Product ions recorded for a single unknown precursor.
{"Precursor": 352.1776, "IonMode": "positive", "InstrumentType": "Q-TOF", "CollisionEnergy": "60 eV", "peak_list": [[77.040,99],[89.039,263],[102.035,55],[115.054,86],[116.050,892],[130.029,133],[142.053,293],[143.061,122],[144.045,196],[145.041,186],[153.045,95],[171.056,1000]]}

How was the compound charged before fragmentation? [M+H]+
Neutral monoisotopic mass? 351.1695
Assign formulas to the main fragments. 171.056 C10H7N2O+; 145.041 C8H5N2O+; 142.053 C9H6N2+
What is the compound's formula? C19H21N5O2
Predicted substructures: amide, benzene ring, piperidine, pyrazole
Structure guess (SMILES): Cc1nnc(C2CCCN(C(=O)c3ccnn3-c3ccccc3)C2C)o1
